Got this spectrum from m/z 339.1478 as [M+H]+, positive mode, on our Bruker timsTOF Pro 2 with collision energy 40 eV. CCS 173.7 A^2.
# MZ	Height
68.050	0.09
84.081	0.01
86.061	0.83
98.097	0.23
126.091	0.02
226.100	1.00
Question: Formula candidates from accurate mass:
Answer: C9H23N8O2PS (+0.9 ppm), C9H21F3N4O6 (-2.4 ppm), C17H23ClN2O3 (+2.4 ppm), C9H20FN8O3P (+7.5 ppm), C22H23ClO (-9.5 ppm); 54 CHNOPSFCl formulas within 10 ppm
Question: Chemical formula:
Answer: C17H23ClN2O3
Question: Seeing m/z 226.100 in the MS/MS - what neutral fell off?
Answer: C5H7NO2
Question: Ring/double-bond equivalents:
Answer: 7
Question: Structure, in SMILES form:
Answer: O=C(C1CC(O)CN1)N1CCCC(COc2ccccc2Cl)C1
